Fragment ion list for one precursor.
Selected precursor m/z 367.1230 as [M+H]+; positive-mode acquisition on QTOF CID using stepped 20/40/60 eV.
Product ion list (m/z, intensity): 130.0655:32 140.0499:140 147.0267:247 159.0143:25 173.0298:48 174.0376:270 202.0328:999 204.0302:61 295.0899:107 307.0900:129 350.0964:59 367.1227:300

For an [M+H]+ ion, the uncharged species has mass 367.1230 - 1.0073 = 366.1157 Da.
Q: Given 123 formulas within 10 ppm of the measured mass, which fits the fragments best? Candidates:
C16H19FN4O3S -1.3 ppm, 97%
C10H20FN8O2PS +1.5 ppm, 100%
C19H18N4O2S +1.8 ppm, 97%
C11H14N10O5 +2.3 ppm, 97%
Although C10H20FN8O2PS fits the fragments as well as C19H18N4O2S does, the formula is C19H18N4O2S (+1.8 ppm, RDBE 13).
Going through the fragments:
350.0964 C19H16N3O2S+, loss of ammonia (H3N)
307.0900 C18H15N2OS+, loss of CH4N2O
295.0899 C17H15N2OS+, loss of C2H4N2O
202.0328 C11H8NOS+, loss of C8H11N3O
174.0376 C10H8NS+, loss of C9H11N3O2
173.0298 C10H7NS+, loss of C9H12N3O2
Cleaved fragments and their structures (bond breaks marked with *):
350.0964 *C(=O)NCc1ccc(NC(=O)c2ccc(-c3cccs3)nc2C)cc1
307.0900 *Cc1ccc(NC(=O)c2ccc(-c3cccs3)nc2C)cc1
295.0899 *c1ccc(NC(=O)c2ccc(-c3cccs3)nc2C)cc1
202.0328 *C(=O)c1ccc(-c2cccs2)nc1C
Everything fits c1cc(-c2cccs2)nc(C)c1C(=O)Nc1ccc(CNC(N)=O)cc1, a C19H18N4O2S molecule.
